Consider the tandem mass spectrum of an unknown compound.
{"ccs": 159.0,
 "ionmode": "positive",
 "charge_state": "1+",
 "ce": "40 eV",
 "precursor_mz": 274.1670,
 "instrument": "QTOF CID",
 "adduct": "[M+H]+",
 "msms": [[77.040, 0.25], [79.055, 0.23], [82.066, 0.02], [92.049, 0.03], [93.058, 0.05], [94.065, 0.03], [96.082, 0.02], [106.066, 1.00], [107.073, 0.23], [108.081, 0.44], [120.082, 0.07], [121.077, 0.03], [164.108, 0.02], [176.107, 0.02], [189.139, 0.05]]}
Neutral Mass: 273.1590
Precursor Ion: C14H20N5O+
Fragments: 189.139 C12H17N2+, 120.082 C8H10N+, 108.081 C7H10N+, 107.073 C7H9N+, 106.066 C7H8N+, 93.058 C6H7N+, 77.040 C6H5+
Formula: C14H19N5O
Rdbe: 8
Groups: alcohol, tertiary amine, pyridine, pyrrolidine
Name: 1-[(5-methylpyridin-3-yl)methyl]-3-[(1H-1,2,3-triazol-1-yl)methyl]pyrrolidin-3-ol
Smiles: Cc1cncc(CN2CCC(O)(Cn3ccnn3)C2)c1
